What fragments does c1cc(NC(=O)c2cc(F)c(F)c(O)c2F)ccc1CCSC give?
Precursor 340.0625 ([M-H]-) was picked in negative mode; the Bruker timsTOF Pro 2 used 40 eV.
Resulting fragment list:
78.999:26 99.005:31[C5HF2-] 127.000:264[C6HF2O-] 128.008:25[C6H2F2O-] 145.999:103[C6HF3O-] 147.007:999[C6H2F3O-] 211.044:69 231.050:25 258.038:130[C14H6F2NO2-] 259.045:373[C14H7F2NO2-] 265.036:78 272.053:29[C15H8F2NO2-] 279.051:86[C14H8F3NO2-] 292.060:277[C15H9F3NO2-] 340.063:111[C16H13F3NO2S-]
